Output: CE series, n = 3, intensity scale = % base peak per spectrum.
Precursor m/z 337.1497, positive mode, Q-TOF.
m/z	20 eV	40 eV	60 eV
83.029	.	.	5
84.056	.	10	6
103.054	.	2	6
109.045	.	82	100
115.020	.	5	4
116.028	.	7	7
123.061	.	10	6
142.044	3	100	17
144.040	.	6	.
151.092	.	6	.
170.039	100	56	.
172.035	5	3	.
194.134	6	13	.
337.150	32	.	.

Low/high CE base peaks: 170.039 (C6H8N3OS+) / 109.045 (C7H6F+).
Q: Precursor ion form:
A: [M+H]+
Q: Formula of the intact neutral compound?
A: C16H21FN4OS
Q: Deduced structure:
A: CC(Sc1nncn1C)C(=O)NCC(C)(C)c1ccccc1F
